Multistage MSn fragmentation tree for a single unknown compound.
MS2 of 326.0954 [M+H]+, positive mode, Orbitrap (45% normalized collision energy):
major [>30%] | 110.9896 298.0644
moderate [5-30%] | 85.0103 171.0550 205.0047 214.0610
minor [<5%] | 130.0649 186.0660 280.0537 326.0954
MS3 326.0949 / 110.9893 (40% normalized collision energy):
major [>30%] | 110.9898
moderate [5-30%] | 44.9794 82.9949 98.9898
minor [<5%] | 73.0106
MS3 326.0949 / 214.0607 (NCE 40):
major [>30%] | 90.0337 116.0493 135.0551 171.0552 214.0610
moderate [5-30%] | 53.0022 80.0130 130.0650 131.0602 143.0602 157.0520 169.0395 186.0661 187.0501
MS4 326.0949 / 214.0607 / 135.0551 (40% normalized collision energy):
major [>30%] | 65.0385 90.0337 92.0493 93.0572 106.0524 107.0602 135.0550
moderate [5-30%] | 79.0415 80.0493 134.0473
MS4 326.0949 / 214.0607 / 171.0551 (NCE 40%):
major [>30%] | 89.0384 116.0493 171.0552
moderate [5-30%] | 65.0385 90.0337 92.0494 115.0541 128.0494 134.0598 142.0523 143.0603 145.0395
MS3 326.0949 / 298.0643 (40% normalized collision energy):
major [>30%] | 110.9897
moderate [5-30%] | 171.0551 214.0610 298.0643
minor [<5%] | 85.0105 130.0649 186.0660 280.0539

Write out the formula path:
C17H16N3O2S+, minus C12H13N3O gives C5H3OS+
C17H16N3O2S+, minus C6H8S gives C11H8N3O2+, minus CHNO gives C10H7N2O+
C17H16N3O2S+, minus C2H4 gives C15H12N3O2S+
FORMULA	C17H15N3O2S
SMILES	CCOc1ccc(-c2cccc(NC(=O)c3cccs3)c2)nn1
